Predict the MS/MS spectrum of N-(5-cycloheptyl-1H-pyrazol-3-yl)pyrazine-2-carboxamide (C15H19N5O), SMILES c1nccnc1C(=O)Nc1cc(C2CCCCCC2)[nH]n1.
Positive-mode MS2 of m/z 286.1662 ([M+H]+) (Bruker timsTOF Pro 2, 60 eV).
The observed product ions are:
77.039 / 23; 79.029 / 999 C4H3N2+; 81.045 / 45 C4H5N2+; 106.041 / 29 C5H4N3+; 172.063 / 55 C8H6N5+; 190.134 / 144 C11H16N3+; 268.157 / 83 C15H18N5+
Collision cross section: 172.9
